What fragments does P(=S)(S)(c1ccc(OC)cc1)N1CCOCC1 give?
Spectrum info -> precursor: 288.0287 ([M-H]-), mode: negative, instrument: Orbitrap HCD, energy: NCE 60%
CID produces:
• 186.9444 → 100 (C6H4OPS2-)
• 123.9985 → 52
• 94.9179 → 6 (PS2-)
